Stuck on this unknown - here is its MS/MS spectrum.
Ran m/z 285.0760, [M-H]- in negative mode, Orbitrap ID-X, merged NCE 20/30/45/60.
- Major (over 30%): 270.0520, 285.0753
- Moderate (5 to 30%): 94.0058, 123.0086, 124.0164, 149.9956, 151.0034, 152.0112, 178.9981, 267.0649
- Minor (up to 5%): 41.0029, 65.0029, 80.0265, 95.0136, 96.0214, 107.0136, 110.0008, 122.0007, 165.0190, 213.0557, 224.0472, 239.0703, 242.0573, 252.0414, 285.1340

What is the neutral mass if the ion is [M-H]-? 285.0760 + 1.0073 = 286.0833 Da.
20 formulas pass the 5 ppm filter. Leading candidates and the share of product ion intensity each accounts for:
C11H15ClN4O3 0.0 ppm, 91%
C10H15N4O4P +0.6 ppm, 91%
C14H16F2O2S -2.2 ppm, 100%
C16H14O5 -3.0 ppm, 100%
Fragment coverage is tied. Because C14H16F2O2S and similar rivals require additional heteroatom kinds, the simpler C16H14O5 is chosen (-3.0 ppm; RDBE 10).
Reading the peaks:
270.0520 C15H10O5-, loss of a methyl radical (CH3)
178.9981 C8H3O5-, loss of C8H10
151.0034 C7H3O4-, loss of C9H10O
149.9956 C7H2O4-, loss of C9H11O
124.0164 C6H4O3-, loss of C10H9O2
123.0086 C6H3O3-, loss of C10H10O2
94.0058 C5H2O2-, loss of C11H11O3
Fragmentation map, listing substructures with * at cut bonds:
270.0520 *Oc1cc2c(cc1O)OC(c1ccccc1)C(O)C2=O
It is 7-Hydroxy-6-methoxydihydroflavonol, C16H14O5; SMILES string COc1cc2c(cc1O)OC(c1ccccc1)C(O)C2=O.
Natural-product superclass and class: Shikimates and Phenylpropanoids / Flavonoids / Dihydroflavonols
Family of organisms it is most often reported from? Rhytismataceae
